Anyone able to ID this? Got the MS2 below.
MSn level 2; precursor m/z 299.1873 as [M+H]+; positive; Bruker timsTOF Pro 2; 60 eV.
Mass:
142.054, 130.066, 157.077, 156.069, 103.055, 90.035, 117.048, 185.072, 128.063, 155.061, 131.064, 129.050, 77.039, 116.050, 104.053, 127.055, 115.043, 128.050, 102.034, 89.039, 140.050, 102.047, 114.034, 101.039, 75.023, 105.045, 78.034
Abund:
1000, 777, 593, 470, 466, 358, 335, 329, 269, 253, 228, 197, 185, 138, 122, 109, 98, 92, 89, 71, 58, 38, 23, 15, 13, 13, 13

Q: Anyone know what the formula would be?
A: C17H22N4O
Q: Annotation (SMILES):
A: C1(N)CCN(C(=O)c2ccc(-n3cc(C)cn3)cc2)C(C)C1
